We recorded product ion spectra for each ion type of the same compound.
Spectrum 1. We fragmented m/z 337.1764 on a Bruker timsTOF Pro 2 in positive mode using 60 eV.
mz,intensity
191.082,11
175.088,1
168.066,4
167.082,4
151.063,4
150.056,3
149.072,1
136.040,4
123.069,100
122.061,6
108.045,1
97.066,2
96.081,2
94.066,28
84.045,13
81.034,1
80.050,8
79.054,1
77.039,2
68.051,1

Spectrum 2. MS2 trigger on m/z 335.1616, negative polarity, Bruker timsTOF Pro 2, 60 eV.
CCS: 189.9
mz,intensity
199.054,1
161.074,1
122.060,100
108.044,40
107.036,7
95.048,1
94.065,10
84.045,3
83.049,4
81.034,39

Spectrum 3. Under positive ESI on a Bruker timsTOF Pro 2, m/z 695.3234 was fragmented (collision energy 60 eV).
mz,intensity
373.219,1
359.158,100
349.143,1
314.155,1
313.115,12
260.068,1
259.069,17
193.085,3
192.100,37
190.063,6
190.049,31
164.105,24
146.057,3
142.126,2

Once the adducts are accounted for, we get 336.1691 from 337.1764 as [M+H]+, 336.1689 from 335.1616 as [M-H]-, 336.1671 from 695.3234 as [2M+Na]+.
Q: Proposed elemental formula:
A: C17H24N2O5
Q: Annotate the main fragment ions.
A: from the [M-H]- precursor, 122.060 C7H8NO-, 108.044 C6H6NO-, 94.065 C6H8N-, 83.049 C5H7O-, 81.034 C5H5O-
Q: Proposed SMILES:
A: CCOC1CC(NC(=O)c2oc(C3CC3)nc2C)(C(=O)O)C1(C)C
